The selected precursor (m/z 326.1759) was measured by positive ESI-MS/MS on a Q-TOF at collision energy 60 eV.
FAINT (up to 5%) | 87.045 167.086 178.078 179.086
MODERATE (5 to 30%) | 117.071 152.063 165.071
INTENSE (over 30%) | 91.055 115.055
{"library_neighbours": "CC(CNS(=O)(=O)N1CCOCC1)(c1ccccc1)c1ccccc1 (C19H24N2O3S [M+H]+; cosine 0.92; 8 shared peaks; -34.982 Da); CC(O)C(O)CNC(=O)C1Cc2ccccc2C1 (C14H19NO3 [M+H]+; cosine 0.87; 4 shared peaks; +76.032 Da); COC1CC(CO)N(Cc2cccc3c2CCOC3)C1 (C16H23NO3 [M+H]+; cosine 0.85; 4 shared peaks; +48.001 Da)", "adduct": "[M+H]+", "candidate_formulas": "C15H26F3NOS (-0.3 ppm), C20H23NO3 (+2.6 ppm), C12H27N3O5S (+4.6 ppm), C11H28N5O2PS (-4.6 ppm); 29 CHNOPSFCl formulas within 10 ppm", "formula": "C20H23NO3", "fragments": "167.086 C13H11+; 165.071 C13H9+; 117.071 C9H9+; 115.055 C9H7+; 91.055 C7H7+", "groups": "amide, benzene ring", "smiles": "CC(NC(=O)C1COCCO1)C(c1ccccc1)c1ccccc1", "name": "N-(1,1-diphenylpropan-2-yl)-1,4-dioxane-2-carboxamide"}
